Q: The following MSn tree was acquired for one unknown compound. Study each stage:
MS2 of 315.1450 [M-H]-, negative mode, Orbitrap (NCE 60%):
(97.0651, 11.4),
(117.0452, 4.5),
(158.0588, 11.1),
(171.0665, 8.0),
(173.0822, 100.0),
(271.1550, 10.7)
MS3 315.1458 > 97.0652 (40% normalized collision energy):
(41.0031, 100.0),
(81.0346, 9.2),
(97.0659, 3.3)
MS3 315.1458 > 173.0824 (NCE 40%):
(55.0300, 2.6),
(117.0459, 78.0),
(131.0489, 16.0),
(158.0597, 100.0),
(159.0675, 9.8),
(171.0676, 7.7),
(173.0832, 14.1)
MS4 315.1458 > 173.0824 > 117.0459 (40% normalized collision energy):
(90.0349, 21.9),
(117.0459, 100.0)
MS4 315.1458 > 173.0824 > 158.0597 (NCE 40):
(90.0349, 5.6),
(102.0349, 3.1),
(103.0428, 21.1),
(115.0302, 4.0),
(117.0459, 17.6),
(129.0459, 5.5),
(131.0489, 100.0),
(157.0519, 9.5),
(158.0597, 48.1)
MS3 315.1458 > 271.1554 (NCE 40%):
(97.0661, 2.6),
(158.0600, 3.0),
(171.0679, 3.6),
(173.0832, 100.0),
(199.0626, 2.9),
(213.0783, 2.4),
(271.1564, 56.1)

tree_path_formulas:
C16H19N4O3- -(C10H10N4O2)-> C6H9O-
C16H19N4O3- -(C7H10O3)-> C9H9N4- -(C2H4N2)-> C7H5N2-
C16H19N4O3- -(C7H10O3)-> C9H9N4- -(CH3)-> C8H6N4-
C16H19N4O3- -(CO2)-> C15H19N4O-
Question: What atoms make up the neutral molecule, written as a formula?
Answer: C16H20N4O3
Question: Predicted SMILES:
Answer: Cn1cnnc1-c1cccc(NC(=O)CC(C)(C)CC(=O)O)c1
